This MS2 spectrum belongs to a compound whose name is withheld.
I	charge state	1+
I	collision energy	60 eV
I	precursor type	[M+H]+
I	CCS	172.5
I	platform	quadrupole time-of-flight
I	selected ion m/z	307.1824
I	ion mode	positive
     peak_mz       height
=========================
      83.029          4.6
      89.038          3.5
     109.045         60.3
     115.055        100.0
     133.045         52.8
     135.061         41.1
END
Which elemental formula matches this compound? C17H23FN2O2
Groups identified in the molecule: amide; alcohol; tertiary amine; benzene ring; piperazine; aryl fluoride
Molecular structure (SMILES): CC(O)CN1CCN(C(=O)C2(c3ccc(F)cc3)CC2)CC1
Annotated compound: 1-{4-[1-(4-fluorophenyl)cyclopropanecarbonyl]piperazin-1-yl}propan-2-ol
